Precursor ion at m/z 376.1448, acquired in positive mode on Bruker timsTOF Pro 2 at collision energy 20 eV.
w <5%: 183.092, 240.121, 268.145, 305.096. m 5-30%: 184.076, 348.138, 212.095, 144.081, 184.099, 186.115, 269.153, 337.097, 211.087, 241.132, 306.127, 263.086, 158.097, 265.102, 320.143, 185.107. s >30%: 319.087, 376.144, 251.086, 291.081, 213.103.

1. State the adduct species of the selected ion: [M+H]+
2. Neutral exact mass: 375.1365
3. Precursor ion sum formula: C17H22N5O3S+
4. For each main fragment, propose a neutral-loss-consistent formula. 319.087 C14H15N4O3S+, 268.145 C16H18N3O+, 211.087 C13H11N2O+, 183.092 C12H11N2+
5. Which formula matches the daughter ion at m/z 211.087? C13H11N2O+
6. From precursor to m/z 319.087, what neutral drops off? C3H7N
7. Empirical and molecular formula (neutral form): C17H21N5O3S
8. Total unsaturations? 10
9. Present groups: amide, sulfonamide, benzene ring
10. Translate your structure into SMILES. Cc1c(C(=O)NC2CC2)nnn1-c1cccc2c1CCN(S(C)(=O)=O)C2
